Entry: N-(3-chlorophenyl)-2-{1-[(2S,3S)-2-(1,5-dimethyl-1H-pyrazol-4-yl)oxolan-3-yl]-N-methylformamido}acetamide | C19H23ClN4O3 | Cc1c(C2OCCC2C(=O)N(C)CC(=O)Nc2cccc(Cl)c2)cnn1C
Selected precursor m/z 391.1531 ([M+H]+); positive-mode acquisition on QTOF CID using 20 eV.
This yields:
Peak m/z | intensity | assignment
168.0661 | 100 | C8H10NO3+
193.0979 | 45 | C10H13N2O2+
140.0713 | 16 | C7H10NO2+
199.0638 | 11 | C9H12ClN2O+
97.0289 | 8 | C5H5O2+
391.1535 | 6 | C19H24ClN4O3+
264.1350 | 6 | C13H18N3O3+
295.0853 | 2 | C14H16ClN2O3+
CCS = 184.1
